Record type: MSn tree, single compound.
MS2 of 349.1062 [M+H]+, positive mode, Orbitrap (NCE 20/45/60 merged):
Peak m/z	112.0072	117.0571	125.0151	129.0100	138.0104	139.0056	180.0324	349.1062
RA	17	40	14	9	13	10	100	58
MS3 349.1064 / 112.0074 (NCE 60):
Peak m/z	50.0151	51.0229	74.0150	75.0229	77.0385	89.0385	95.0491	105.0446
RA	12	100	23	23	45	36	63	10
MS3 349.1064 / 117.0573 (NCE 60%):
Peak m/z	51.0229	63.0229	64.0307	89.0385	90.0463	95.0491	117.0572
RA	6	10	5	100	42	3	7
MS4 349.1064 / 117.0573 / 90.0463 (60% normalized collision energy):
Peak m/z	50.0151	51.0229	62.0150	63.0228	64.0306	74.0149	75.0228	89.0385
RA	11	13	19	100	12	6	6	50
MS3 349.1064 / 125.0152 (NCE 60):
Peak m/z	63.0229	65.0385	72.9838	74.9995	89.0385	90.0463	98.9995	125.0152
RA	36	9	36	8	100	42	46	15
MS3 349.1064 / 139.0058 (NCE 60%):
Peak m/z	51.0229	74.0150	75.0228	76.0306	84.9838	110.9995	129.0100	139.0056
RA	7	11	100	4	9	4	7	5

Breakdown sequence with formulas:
C16H18ClN4O3+, minus C10H13N4O3 gives C6H5Cl+
C16H18ClN4O3+, minus C8H11ClN3O3 gives C8H7N+, minus CHN gives C7H6+
1. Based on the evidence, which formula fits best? C16H17ClN4O3
2. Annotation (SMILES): O=C(NC1CCC(C(=O)O)CC1)c1cnnn1-c1ccccc1Cl
